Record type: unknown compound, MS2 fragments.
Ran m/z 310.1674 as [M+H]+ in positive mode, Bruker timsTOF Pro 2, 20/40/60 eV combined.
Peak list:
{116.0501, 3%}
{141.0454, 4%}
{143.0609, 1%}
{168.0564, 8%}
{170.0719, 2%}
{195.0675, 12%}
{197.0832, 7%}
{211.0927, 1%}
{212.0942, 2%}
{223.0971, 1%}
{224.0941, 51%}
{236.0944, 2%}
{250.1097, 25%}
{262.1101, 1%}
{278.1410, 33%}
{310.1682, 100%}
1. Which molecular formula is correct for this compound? C17H19N5O
2. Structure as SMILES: COC1CCN(c2ncnc3c2ncn3-c2ccccc2)CC1
